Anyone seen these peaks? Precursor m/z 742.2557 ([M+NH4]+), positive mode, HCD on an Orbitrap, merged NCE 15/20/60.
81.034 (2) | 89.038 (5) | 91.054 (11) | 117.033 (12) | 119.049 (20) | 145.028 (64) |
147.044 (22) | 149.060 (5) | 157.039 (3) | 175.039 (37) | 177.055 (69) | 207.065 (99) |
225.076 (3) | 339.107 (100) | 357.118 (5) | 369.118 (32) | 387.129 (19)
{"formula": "C33H40O18", "fragments": "339.107 C16H19O8+; 207.065 C11H11O4+; 177.055 C10H9O3+", "groups": "ester, phenol, alcohol, methoxy, glycoside, benzene ring", "name": "1-Sinapoyl-2-feruloylgentiobiose", "smiles": "C1(COC2OC(CO)C(O)C(O)C2O)OC(OC(=O)C=Cc2cc(OC)c(O)c(OC)c2)C(OC(=O)C=Cc2ccc(O)c(OC)c2)C(O)C1O", "main_genus": "Brassica"}
